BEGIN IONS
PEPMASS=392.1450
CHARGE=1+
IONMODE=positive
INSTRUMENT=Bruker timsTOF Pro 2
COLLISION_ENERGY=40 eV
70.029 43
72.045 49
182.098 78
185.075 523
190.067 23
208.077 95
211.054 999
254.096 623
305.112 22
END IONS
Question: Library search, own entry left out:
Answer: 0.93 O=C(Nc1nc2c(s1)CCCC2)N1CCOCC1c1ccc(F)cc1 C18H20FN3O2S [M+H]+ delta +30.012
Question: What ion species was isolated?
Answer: [M+H]+
Question: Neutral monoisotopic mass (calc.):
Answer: 391.1366
Question: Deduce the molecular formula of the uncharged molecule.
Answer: C19H22FN3O3S
Question: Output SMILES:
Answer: O=C(Nc1ncc(C2CCOCC2)s1)N1CCOCC1c1ccc(F)cc1
